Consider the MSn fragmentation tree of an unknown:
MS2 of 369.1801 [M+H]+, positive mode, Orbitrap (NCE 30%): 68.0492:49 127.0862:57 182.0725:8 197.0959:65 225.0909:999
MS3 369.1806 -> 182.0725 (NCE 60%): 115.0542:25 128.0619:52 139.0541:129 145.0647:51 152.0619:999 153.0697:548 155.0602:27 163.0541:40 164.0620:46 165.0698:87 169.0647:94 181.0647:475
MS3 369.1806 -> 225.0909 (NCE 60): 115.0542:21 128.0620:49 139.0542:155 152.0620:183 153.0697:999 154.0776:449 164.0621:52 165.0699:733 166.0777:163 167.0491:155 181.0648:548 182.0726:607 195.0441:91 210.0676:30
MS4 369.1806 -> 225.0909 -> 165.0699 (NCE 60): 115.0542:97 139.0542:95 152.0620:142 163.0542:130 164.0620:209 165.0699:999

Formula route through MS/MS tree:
C21H25N2O4+ -(C8H15N2O3)-> C13H10O+
C21H25N2O4+ -(C6H12N2O2)-> C15H13O2+ -(C2H4O2)-> C13H9+
formula	C21H24N2O4
smiles	COc1ccc(-c2ccccc2C)c(C(=O)N2CC(O)C(CC(N)=O)C2)c1
